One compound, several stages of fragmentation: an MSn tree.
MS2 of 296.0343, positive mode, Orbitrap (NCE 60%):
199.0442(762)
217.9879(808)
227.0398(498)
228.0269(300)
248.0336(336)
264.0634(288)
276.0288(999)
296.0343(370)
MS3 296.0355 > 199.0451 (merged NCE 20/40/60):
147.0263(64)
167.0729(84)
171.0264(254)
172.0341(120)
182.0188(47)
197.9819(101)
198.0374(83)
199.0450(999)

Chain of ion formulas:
C14H9F3NOS+ -(C2F3O)-> C12H9NS+
Q: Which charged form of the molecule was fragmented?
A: [M+H-H2O]+
Q: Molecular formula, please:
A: C14H10F3NO2S
Q: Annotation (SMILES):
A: c1cccc(C(=O)O)c1Sc1ccc(C(F)(F)F)cc1N
Q: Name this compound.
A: 2-{[2-amino-4-(trifluoromethyl)phenyl]sulfanyl}benzoic acid
